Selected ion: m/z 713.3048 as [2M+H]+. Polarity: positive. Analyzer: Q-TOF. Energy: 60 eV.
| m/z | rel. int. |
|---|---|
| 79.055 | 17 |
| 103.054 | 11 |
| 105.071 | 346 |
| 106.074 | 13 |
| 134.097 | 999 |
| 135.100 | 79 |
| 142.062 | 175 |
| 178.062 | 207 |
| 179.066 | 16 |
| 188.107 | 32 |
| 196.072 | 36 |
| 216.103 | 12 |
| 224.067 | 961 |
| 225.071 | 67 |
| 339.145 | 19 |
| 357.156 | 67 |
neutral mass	356.1485
formula	C18H20N4O4
fragments	357.156 C18H21N4O4+, 196.072 C8H10N3O3+, 188.107 C12H14NO+, 178.062 C8H8N3O2+, 142.062 C5H8N3O2+, 134.097 C9H12N+, 105.071 C8H9+
rdbe	11
smiles	O=C(O)Cn1ccc(NC(=O)C2CC(=O)N(CCc3ccccc3)C2)n1
name	2-{3-[5-oxo-1-(2-phenylethyl)pyrrolidine-3-amido]-1H-pyrazol-1-yl}acetic acid
